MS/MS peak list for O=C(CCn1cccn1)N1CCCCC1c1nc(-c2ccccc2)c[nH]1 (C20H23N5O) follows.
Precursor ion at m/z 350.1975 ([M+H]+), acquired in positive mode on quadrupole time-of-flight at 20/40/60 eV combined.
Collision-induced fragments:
mz,intensity,formula
69.0450,73,C3H5N2+
70.0653,67,C4H8N+
84.0808,126,C5H10N+
91.0543,50,
118.0653,134,C8H8N+
123.0555,514,C6H7N2O+
145.0762,232,C9H9N2+
157.0763,109,C10H9N2+
159.0920,273,C10H11N2+
183.0919,140,C12H11N2+
195.0918,47,C13H11N2+
211.1234,494,C14H15N2+
213.1029,37,
228.1495,105,C14H18N3+
282.1608,999,C17H20N3O+
350.1984,910,C20H24N5O+
